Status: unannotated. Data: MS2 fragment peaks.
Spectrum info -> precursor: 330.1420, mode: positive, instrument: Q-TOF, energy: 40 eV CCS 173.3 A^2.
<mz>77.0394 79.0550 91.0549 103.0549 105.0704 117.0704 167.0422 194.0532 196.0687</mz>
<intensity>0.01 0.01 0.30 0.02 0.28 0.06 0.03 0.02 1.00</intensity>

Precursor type [M+H]+; M(neutral) = 330.1420 - 1.0073 = 329.1347 Da.
Mass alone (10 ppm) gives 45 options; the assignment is C18H17F2N3O, error +2.3 ppm, RDBE 11.
Fragment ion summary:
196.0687 C9H8F2N3+, loss of C9H10O
117.0704 C9H9+, loss of C9H9F2N3O
105.0704 C8H9+, loss of C10H9F2N3O
Answer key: 3-[(6,7-difluoroquinazolin-4-yl)(methyl)amino]-3-phenylpropan-1-ol (C18H17F2N3O); SMILES CN(c1ncnc2cc(F)c(F)cc12)C(CCO)c1ccccc1
